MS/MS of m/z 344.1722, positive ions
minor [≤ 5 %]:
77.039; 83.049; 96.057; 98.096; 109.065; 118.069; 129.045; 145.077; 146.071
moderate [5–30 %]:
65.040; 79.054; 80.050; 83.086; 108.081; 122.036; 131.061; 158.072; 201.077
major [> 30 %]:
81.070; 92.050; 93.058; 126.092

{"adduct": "[M+H]+", "candidate_formulas": "C17H21N5O3 (+1.4 ppm), C12H22ClN9O (+3.9 ppm), C15H31Cl2NO3 (-9.3 ppm); 43 CHNOPSFCl formulas within 10 ppm", "formula": "C17H21N5O3", "fragments": "93.058 C6H7N+; 92.050 C6H6N+; 81.070 C6H9+", "rdbe": "10", "name": "4-[({1-[(pyridin-3-yl)methyl]-1H-pyrazol-4-yl}carbamoyl)amino]cyclohexane-1-carboxylic acid", "smiles": "O=C(Nc1cnn(Cc2cccnc2)c1)NC1CCC(C(=O)O)CC1", "instrument": "Bruker timsTOF Pro 2", "collision_energy": "60 eV", "ccs": "178.5"}
